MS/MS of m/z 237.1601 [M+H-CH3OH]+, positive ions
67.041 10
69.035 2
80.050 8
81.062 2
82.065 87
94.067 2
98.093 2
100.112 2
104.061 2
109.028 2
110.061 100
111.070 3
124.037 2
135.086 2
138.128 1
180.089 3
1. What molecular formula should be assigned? C14H24N2O3
2. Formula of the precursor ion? C13H21N2O2+
3. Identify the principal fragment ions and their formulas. 110.061 C6H8NO+, 82.065 C5H8N+, 80.050 C5H6N+, 67.041 C4H5N+
4. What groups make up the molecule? amide; lactam; methoxy; piperidine
5. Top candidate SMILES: COCCN1CC(C(=O)N2CCCC(C)C2)CC1=O
6. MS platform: Bruker timsTOF Pro 2
7. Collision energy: 60 eV
8. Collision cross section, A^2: 154.6
